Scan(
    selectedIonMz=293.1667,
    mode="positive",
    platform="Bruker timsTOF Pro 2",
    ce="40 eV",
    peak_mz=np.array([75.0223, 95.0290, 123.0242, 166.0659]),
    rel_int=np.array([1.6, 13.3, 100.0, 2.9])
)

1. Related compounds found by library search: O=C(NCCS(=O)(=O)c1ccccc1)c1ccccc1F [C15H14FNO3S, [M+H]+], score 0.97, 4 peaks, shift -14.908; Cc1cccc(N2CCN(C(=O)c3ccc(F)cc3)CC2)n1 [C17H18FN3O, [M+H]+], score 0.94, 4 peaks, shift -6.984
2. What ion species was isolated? [M+H]+
3. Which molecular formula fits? C16H21FN2O2
4. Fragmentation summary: 123.0242 C7H4FO+; 95.0290 C6H4F+
5. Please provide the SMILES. CCC(C)C(=O)N1CCN(C(=O)c2ccc(F)cc2)CC1
